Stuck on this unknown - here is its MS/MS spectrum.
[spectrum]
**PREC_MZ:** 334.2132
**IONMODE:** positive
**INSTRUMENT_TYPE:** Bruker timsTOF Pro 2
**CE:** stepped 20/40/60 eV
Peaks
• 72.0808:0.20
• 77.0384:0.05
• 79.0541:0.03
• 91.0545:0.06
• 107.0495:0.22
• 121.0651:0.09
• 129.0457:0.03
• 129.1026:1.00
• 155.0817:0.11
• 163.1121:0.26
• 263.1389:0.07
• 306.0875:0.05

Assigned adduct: [M+H]+. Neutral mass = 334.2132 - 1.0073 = 333.2059 Da.
A 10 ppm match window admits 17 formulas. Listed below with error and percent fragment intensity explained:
C11H27N9OS 0.0 ppm, 96%
C18H27N3O3 +2.0 ppm, 98%
C11H24FN9O2 +6.7 ppm, 98%
Rather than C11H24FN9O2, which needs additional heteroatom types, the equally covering C18H27N3O3 is selected (+2.0 ppm, RDBE 7).
Peak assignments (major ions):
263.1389 C14H19N2O3+, loss of pyrrolidine (C4H9N)
163.1121 C11H15O+, loss of C7H13N3O2
155.0817 C7H11N2O2+, loss of C11H17NO
129.1026 C6H13N2O+, loss of C12H15NO2
121.0651 C8H9O+, loss of C10H19N3O2
107.0495 C7H7O+, loss of C11H21N3O2
72.0808 C4H10N+, loss of C14H18N2O3
Which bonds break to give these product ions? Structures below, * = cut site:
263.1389 *C(=O)CNC(=O)NCc1ccccc1OCC(C)C
163.1121 *Cc1ccccc1OCC(C)C
155.0817 *C(=O)NCC(=O)N1CCCC1
129.1026 *NCC(=O)N1CCCC1
Formula C18H27N3O3 - structure CC(C)COc1ccccc1CNC(=O)NCC(=O)N1CCCC1.
